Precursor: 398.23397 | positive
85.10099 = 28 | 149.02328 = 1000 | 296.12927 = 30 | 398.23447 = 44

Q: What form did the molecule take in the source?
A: [M+H]+
Q: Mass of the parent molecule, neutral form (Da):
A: 397.2253
Q: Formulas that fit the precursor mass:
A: C18H33F2NO6 (-2.3 ppm), C22H28FN5O (-2.8 ppm), C24H31NO4 (+3.5 ppm), C14H29F2N7O4 (+4.5 ppm); 24 CHNOPSFCl formulas within 5 ppm
Q: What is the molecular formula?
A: C24H31NO4
Q: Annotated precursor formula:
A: C24H32NO4+
Q: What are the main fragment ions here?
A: 149.02328 C8H5O3+
Q: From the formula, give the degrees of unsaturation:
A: 10
Q: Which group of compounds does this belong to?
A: Benzenoids > Benzene and substituted derivatives > Benzophenones
Q: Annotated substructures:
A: ester; ketone; phenol; aniline nitrogen; benzene ring
Q: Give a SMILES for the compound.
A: CCCCCCOC(=O)c1ccccc1C(=O)c1ccc(N(CC)CC)cc1O
Q: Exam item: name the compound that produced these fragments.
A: Diethylamino hydroxybenzoyl hexyl benzoate
Q: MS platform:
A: Orbitrap ID-X
Q: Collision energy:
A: 20% (normalized)
